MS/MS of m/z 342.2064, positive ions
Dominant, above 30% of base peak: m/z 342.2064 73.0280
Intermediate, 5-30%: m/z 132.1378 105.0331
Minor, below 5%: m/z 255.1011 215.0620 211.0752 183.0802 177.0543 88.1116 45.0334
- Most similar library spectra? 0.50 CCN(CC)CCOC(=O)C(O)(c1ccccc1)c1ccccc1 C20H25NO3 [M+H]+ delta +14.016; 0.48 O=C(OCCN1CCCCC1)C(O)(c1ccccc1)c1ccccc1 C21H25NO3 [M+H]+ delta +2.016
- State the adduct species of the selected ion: [M]+
- What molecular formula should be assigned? C21H28NO3+
- Which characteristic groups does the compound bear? ester, alcohol, quaternary ammonium, benzene ring
- Proposed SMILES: c1ccc(C(O)(C(=O)OCC[N+](C)(CC)CC)c2ccccc2)cc1
- Known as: Methylbenactyzium
- Which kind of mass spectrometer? Orbitrap ID-X
- Collision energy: NCE 20%
